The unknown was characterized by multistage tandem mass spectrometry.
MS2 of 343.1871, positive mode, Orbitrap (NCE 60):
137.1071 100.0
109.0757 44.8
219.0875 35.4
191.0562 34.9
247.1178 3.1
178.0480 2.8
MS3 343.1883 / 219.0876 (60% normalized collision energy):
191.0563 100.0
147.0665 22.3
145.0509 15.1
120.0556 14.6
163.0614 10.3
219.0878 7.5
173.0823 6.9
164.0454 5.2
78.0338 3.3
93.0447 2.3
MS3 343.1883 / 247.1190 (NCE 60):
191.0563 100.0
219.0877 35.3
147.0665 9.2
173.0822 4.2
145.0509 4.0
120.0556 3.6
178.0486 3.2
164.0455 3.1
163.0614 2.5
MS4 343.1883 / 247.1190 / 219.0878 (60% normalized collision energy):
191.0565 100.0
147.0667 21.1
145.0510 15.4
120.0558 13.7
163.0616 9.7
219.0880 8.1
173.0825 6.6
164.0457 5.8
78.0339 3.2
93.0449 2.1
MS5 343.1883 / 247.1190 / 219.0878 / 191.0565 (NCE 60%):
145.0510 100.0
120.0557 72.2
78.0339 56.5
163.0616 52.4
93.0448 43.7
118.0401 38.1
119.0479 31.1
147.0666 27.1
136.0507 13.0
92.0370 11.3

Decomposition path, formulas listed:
C17H23N6O2+, minus C7H12N2 gives C10H11N4O2+
C17H23N6O2+, minus C5H8N2 gives C12H15N4O2+, minus C2H4 gives C10H11N4O2+, minus C2H4 gives C8H7N4O2+
1. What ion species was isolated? [M+H]+
2. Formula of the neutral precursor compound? C17H22N6O2
3. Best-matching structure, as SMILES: CCn1c(NCCCn2nc(C)cc2C)nc2cc(C(=O)O)cnc21
